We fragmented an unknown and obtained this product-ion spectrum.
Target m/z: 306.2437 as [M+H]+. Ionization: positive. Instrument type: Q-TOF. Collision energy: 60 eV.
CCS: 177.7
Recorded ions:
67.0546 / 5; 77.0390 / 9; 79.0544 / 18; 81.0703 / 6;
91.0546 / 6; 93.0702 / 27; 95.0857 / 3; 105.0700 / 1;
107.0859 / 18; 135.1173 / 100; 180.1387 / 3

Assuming [M+H]+, what neutral mass results? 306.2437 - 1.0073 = 305.2364 Da.
Of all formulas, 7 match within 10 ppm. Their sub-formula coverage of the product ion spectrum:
C12H31N7S +0.8 ppm, 7%
C19H31NO2 +3.1 ppm, 100%
C12H28FN7O +8.1 ppm, 7%
C14H29F2N5 -8.8 ppm, 7%
Of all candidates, C19H31NO2 explains the product ions best (+3.1 ppm, RDBE 5).
Peak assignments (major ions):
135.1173 C10H15+, loss of C9H17NO2
107.0859 C8H11+, loss of C11H21NO2
93.0702 C7H9+, loss of C12H23NO2
79.0544 C6H7+, loss of C13H25NO2
77.0390 C6H5+, loss of C13H27NO2
Annotated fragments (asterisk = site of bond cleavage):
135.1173 *C12CC3CC(CC(C3)C1)C2
93.0702 *CCC1(C*)CCC1
Formula C19H31NO2 - structure C1C2CC3CC(C2)CC1(C(=O)NCC1(CCOC)CCC1)C3.
